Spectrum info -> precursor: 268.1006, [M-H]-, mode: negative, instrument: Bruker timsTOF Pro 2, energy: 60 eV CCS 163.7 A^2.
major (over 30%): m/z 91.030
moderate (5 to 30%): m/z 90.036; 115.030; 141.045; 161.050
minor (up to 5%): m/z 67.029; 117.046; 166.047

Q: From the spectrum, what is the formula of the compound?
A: C14H12FN5
Q: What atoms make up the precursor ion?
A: C14H11FN5-
Q: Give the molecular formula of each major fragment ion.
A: 161.050 C9H6FN2-, 141.045 C9H5N2-, 91.030 C5H3N2-
Q: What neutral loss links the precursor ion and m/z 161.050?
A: C5H5N3
Q: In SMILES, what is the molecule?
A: n1ccn(-c2ccc(CNc3cnccn3)cc2F)c1
